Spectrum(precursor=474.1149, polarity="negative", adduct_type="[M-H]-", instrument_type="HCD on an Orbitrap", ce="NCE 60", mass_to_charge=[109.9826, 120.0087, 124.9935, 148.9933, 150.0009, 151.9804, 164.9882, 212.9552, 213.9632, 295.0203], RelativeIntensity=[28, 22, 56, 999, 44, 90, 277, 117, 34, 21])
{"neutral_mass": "475.1236", "precursor_ion": "C22H24N3O5S2-", "formula": "C22H25N3O5S2", "name": "N-[(4-ETHOXYPHENYL)METHYL]-1-[(2-OXO-2,3-DIHYDRO-1,3-BENZOTHIAZOL-6-YL)SULFONYL]PIPERIDINE-4-CARBOXAMIDE", "smiles": "CCOc1ccc(CNC(=O)C2CCN(S(=O)(=O)c3ccc4[nH]c(=O)sc4c3)CC2)cc1"}
